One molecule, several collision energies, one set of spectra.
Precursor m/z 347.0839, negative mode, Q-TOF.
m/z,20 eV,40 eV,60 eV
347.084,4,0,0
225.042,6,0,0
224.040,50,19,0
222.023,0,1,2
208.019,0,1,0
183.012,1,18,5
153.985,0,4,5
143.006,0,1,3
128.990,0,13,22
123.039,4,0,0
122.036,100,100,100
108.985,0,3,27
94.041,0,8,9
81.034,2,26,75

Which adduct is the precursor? [M-H]-
Key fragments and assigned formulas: 224.040 C10H8ClFN3-, 128.990 C6H3ClF-, 122.036 C5H4N3O-, 108.985 C6H2Cl-
Which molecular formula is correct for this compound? C15H14ClFN6O
SMILES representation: Cc1n[nH]cc1NC(=O)Nc1ccnn1Cc1ccc(Cl)c(F)c1
